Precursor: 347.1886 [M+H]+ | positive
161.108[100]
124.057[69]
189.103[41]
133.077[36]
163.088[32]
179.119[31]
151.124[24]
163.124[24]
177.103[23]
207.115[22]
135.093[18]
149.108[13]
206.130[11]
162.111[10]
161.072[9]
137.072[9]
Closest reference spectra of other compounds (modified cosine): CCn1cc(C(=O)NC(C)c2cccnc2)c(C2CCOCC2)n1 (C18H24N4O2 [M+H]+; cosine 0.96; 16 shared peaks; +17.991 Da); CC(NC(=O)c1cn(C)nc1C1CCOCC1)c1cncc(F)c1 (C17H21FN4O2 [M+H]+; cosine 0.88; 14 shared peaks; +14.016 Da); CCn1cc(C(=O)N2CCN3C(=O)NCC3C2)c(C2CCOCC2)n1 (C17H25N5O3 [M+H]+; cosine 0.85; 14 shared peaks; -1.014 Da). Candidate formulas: C15H24F2N4O3 (-0.9 ppm), C18H23FN4O2 (+2.4 ppm), C13H23F5N4O (+6.1 ppm), C13H21F3N8 (-8.1 ppm), C12H28ClFN4O4 (+8.7 ppm); 44 CHNOPSFCl formulas within 10 ppm. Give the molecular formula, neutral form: C18H23FN4O2. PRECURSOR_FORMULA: C18H24FN4O2+. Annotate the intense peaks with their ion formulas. 207.115 C11H15N2O2+, 124.057 C7H7FN+. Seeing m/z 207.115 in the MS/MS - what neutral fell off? C7H9FN2. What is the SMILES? C1COCCC1c1nn(CC)cc1C(=O)NC(C)c1cncc(F)c1. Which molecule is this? 1-ethyl-N-[1-(5-fluoropyridin-3-yl)ethyl]-3-(oxan-4-yl)-1H-pyrazole-4-carboxamide. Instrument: Bruker timsTOF Pro 2. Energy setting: 40 eV. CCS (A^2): 181.3.
